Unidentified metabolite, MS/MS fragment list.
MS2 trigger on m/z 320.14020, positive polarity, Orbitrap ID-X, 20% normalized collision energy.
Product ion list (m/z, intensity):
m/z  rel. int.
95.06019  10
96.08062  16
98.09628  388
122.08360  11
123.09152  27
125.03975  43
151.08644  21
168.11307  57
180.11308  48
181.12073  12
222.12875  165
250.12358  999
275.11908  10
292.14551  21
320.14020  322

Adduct [M+H]+ -> M = 320.14020 - 1.0073 = 319.1329 Da
Taking C16H18FN3O3 from the 22 candidates at 5 ppm (-0.9 ppm error, RDBE 9).
Which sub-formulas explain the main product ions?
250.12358 C14H17FNO2+, loss of C2H2N2O
222.12875 C13H17FNO+, loss of C3H2N2O2
180.11308 C9H14N3O+, loss of C7H5FO2
168.11307 C8H14N3O+, loss of C8H5FO2
125.03975 C7H6FO+, loss of C9H13N3O2
98.09628 C6H12N+, loss of C10H7FN2O3
Cleavage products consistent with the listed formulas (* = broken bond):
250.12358 *C1CCCCCN1C(=O)COc1ccccc1F
168.11307 *N1CCCCCC1c1ncon1
125.03975 *COc1ccccc1F
98.09628 *C1CCCCCN1*
Record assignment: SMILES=C1CCCCN(C(=O)COc2ccccc2F)C1c1ncon1; formula=C16H18FN3O3
